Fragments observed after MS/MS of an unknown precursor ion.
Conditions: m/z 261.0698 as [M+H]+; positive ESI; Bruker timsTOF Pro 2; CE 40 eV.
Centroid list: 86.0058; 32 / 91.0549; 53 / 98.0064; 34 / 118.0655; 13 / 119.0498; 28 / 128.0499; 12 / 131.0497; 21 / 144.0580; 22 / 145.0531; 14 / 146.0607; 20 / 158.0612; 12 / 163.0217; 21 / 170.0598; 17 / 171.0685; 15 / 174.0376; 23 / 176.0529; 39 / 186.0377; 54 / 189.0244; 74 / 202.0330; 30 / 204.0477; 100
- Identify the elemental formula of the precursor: C13H13N2O2S+
- Diagnostic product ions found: 91.0549 = benzyl/tropylium
- Neutral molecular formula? C13H12N2O2S
- Structure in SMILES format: c1cc(O)ccc1C=Cc1ncc(C(=O)NC)s1
- Assigned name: 2-[2-(4-hydroxyphenyl)ethenyl]-N-methyl-1,3-thiazole-5-carboxamide
